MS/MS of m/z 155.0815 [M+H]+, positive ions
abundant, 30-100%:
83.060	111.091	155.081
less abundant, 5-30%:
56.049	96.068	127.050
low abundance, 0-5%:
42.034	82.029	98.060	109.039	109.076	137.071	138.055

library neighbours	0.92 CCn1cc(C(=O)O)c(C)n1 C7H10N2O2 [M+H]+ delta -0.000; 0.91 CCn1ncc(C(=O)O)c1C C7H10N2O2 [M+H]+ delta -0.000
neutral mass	154.0742
candidate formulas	C7H10N2O2 (0.0 ppm)
formula	C7H10N2O2
precursor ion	C7H11N2O2+
smiles	CCc1nn(C)cc1C(=O)O
instrument	Orbitrap ID-X
collision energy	NCE 30%
